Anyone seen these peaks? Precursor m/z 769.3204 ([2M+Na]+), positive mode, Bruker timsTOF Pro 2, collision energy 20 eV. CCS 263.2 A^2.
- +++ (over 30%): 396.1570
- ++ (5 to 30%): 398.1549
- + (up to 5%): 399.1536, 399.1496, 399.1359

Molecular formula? C19H24ClN5O.
